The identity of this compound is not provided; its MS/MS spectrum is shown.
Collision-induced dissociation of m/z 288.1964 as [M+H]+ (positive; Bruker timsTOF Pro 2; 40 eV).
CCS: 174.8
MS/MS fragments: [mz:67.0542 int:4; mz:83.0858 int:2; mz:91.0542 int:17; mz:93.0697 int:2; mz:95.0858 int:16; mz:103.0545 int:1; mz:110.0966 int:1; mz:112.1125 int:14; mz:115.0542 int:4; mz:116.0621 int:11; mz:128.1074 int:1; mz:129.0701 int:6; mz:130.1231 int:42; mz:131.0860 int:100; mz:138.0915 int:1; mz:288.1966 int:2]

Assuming [M+H]+, what neutral mass results? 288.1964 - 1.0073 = 287.1891 Da.
Tolerance 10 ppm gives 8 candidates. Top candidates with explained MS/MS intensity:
C15H26FNO3 -1.9 ppm, 37%
C18H25NO2 +2.1 ppm, 100%
C11H22FN7O +7.4 ppm, 50%
Formula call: C18H25NO2 | +2.1 ppm | RDBE 7
Candidate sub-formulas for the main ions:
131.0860 C10H11+, loss of C8H15NO2
130.1231 C7H16NO+, loss of C11H10O
112.1125 C7H14N+, loss of C11H12O2
95.0858 C7H11+, loss of C11H15NO2
91.0542 C7H7+, loss of C11H19NO2; benzyl/tropylium
Fragment-to-structure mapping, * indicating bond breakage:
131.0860 *Cc1cccc(C2CC2)c1
130.1231 *N1CCC(CO)CC1C
112.1125 *CC1CCN(*)C(C)C1
91.0542 *Cc1cccc(*)c1
Pretty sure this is CC1CC(CO)CCN1C(=O)Cc1cccc(C2CC2)c1 - formula checks out as C18H25NO2.
